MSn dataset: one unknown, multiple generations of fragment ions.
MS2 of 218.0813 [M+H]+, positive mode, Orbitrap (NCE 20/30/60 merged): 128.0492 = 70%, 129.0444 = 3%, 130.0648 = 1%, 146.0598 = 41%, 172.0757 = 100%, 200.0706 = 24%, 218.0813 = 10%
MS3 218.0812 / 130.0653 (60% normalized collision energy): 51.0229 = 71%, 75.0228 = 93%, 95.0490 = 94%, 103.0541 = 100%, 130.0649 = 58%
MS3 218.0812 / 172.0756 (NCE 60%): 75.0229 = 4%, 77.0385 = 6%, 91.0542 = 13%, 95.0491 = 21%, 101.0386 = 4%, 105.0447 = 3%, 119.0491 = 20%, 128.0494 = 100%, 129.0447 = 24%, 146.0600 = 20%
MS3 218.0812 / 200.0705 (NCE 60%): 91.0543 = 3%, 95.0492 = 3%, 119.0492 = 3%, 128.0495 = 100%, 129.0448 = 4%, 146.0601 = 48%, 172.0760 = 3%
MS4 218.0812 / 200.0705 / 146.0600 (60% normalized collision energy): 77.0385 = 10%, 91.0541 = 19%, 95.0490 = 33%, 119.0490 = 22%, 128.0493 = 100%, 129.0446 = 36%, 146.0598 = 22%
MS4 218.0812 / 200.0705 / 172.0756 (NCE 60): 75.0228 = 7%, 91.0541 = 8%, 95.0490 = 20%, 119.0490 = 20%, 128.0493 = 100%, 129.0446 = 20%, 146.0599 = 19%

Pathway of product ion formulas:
C12H12NO3+, minus C3H4O3 gives C9H8N+
C12H12NO3+, minus CH2O2 gives C11H10NO+
C12H12NO3+, minus H2O gives C12H10NO2+, minus C3H2O gives C9H8NO+
C12H12NO3+, minus H2O gives C12H10NO2+, minus CO gives C11H10NO+
{"formula": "C12H11NO3", "smiles": "CC(C(=O)O)n1ccc2ccccc2c1=O"}
